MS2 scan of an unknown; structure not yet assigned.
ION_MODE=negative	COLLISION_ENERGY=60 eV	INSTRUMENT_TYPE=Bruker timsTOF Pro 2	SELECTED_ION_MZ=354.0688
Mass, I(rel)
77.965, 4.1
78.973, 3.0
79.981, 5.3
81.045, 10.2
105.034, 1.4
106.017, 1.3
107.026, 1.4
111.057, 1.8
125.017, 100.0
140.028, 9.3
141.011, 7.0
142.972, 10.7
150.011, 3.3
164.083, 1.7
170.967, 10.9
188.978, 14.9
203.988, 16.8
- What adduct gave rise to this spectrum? [M-H]-
- Neutral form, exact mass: 355.0757
- Which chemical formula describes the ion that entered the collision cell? C15H17ClN3O3S-
- Major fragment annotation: 188.978 C7H6ClO2S-; 170.967 C7H4ClOS-; 142.972 C6H4ClS-; 125.017 C7H6Cl-; 81.045 C4H5N2-
- Suggest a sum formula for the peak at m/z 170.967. C7H4ClOS-
- To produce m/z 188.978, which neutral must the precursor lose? C8H11N3O
- What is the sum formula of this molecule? C15H18ClN3O3S
- Equivalents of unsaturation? 8
- Identify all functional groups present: sulfonamide, benzene ring, pyrazole, aryl chloride
- Connectivity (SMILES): Cc1cc(Cl)ccc1S(=O)(=O)NC1CCOC1c1cnn(C)c1
